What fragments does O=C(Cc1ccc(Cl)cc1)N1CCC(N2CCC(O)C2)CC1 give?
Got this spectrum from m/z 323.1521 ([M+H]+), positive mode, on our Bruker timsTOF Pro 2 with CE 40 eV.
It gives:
- minor [<5%]: 323.154 [C17H24ClN2O2+], 166.042 [C9H9ClN+], 140.107 [C8H14NO+], 126.092 [C7H12NO+], 82.066 [C5H8N+]
- intermediate [5-30%]: 236.083 [C13H15ClNO+], 110.097 [C7H12N+], 100.076 [C5H10NO+], 88.076 [C4H10NO+], 70.066 [C4H8N+]
- dominant [>30%]: 125.016 [C7H6Cl+], 84.081 [C5H10N+]
